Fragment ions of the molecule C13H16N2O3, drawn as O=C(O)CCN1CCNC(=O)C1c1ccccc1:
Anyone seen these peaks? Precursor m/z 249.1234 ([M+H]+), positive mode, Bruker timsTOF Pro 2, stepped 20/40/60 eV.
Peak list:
	71.061 (3) = C3H7N2+
	91.055 (67) = C7H7+
	105.070 (3)
	106.066 (3) = C7H8N+
	116.071 (4) = C5H10NO2+
	118.065 (33) = C8H8N+
	131.082 (5) = C5H11N2O2+
	132.081 (3) = C9H10N+
	148.076 (2) = C9H10NO+
	160.076 (5) = C10H10NO+
	161.108 (7) = C10H13N2+
	178.087 (52) = C10H12NO2+
	189.103 (8) = C11H13N2O+
	221.129 (100) = C12H17N2O2+
	249.124 (9) = C13H17N2O3+
CCS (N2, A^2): 155.4
